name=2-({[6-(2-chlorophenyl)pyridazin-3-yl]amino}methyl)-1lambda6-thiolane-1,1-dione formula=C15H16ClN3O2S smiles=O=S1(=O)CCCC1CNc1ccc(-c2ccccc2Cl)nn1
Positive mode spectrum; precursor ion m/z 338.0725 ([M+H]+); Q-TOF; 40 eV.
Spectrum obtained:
high (above 30% of base peak): 206.0484 [C10H9ClN3+] 230.0485 [C12H9ClN3+] 246.0797 [C13H13ClN3+] | mid (5-30%): 133.0323 [C5H9O2S+] 191.0381 [C10H8ClN2+] 205.0420 244.0641 [C13H11ClN3+] 272.0951 [C15H15ClN3+] 338.0730 [C15H17ClN3O2S+] | low (below 5%): 177.0349 189.0222 [C10H6ClN2+] 217.0453 218.0535 228.0448 [C13H9ClN2+]
Ion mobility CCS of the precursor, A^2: 177.7
